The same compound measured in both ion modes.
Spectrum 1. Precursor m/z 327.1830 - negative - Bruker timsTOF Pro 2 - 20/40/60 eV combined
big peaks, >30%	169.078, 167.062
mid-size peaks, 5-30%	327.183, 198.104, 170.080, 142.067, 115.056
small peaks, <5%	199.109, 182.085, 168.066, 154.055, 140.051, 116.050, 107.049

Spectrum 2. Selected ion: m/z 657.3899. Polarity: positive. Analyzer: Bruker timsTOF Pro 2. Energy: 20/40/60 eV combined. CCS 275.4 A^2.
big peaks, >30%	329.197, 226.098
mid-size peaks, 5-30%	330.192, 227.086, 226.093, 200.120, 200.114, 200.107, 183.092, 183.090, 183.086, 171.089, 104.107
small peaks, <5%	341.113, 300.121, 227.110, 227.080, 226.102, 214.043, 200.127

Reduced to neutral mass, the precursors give 328.1903 from 327.1830 as [M-H]-; 328.1913 from 657.3899 as [2M+H]+.
{"formula": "C18H24N4O2", "fragments": "from the [2M+H]+ precursor, 329.197 C18H25N4O2+, 226.098 C13H12N3O+, 200.120 C12H14N3+, 183.092 C12H11N2+, 104.107 C5H14NO+", "smiles": "CCC(COC)NC(=O)N1CCc2[nH]cnc2C1c1ccccc1"}
